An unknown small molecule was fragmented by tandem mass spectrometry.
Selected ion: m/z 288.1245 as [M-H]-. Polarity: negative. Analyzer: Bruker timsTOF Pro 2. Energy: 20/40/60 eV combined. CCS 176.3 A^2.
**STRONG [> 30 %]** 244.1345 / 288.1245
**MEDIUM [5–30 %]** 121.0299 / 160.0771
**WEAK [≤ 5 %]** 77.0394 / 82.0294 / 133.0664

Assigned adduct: [M-H]-. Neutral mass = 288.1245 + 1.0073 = 289.1318 Da.
Searched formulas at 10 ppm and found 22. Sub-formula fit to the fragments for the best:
C7H21FN5O4P +0.9 ppm, 93%
C9H19N7O2S -1.1 ppm, 100%
C16H19NO4 +1.3 ppm, 100%
C10H20N5O3P +4.8 ppm, 100%
C9H16FN7O3 +6.6 ppm, 100%
Fragment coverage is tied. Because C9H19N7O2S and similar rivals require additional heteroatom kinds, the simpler C16H19NO4 is chosen (+1.3 ppm; RDBE 8).
Reading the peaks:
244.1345 C15H18NO2-, loss of carbon dioxide (CO2)
160.0771 C10H10NO-, loss of C6H8O3
121.0299 C7H5O2-, loss of C9H13NO2
All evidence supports C16H19NO4 with the connectivity O=C(O)c1cccc(C(=O)N(CC2CCOC2)C2CC2)c1.
